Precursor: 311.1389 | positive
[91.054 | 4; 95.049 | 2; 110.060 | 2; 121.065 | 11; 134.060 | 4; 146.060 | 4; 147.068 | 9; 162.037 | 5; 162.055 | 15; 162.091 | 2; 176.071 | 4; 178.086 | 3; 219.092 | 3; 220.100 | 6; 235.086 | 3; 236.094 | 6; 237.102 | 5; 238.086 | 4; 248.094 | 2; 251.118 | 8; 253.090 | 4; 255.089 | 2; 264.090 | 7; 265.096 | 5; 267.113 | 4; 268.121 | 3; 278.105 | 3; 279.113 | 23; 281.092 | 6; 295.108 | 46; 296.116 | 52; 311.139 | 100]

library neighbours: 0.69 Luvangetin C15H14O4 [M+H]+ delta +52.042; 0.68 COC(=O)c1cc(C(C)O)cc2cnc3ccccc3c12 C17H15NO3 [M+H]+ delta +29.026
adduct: [M+H]+
candidate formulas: C18H18N2O3 (-0.4 ppm), C13H19ClN6O (+2.4 ppm), C15H19FN2O4 (-4.1 ppm); 20 CHNOPSFCl formulas within 5 ppm
formula: C18H18N2O3
precursor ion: C18H19N2O3+
fragments: 296.116 C17H16N2O3+; 295.108 C17H15N2O3+; 281.092 C16H13N2O3+; 279.113 C17H15N2O2+; 264.090 C16H12N2O2+; 251.118 C16H15N2O+; 236.094 C15H12N2O+; 220.100 C15H12N2+
neutral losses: CH3 (a methyl radical) to 296.116; CH4O (methanol) to 279.113
smiles: COc1ccc(-c2n[nH]c(C)c2-c2ccccc2OC)c(O)c1
instrument: Orbitrap ID-X
collision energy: NCE 45
